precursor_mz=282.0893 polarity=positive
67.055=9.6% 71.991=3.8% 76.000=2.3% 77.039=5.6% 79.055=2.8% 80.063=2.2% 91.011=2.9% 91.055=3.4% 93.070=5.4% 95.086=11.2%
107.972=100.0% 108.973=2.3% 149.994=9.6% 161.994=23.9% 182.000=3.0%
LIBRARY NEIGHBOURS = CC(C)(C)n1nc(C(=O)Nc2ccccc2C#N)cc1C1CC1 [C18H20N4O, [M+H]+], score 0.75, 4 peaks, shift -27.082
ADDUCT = [M+H]+
NEUTRAL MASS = 281.0810
FORMULA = C10H14F3N3OS
FRAGMENTS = 182.000 C4H3F3N3S+; 161.994 C4H2F2N3S+; 149.994 C3H2F2N3S+; 95.086 C7H11+; 93.070 C7H9+; 91.055 C7H7+; 67.055 C5H7+
RDBE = 4
SMILES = OC1CCCCC1CNc1nc(C(F)(F)F)ns1
NAME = 2-({[3-(trifluoromethyl)-1,2,4-thiadiazol-5-yl]amino}methyl)cyclohexan-1-ol
INSTRUMENT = Bruker timsTOF Pro 2
COLLISION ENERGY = 60 eV
CCS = 156.4
